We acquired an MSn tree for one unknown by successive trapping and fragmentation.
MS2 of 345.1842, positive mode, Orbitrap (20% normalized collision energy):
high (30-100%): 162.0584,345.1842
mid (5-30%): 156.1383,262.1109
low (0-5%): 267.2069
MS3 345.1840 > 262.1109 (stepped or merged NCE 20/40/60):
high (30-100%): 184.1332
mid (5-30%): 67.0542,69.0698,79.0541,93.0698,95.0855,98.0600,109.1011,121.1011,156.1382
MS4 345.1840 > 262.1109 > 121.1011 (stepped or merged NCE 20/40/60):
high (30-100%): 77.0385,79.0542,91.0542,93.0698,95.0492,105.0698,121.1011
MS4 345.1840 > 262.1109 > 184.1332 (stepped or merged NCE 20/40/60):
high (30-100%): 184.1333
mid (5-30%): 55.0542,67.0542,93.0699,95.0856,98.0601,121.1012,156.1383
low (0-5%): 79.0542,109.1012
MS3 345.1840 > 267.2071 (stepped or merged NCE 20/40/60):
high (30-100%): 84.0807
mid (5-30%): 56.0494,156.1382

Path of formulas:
C16H29N2O4S+ -(CH2O2S)-> C15H27N2O2+
adduct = [M+H]+
formula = C16H28N2O4S
smiles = CS(=O)(=O)N1CCCCC1C(=O)N1CCC(C2CCOCC2)C1
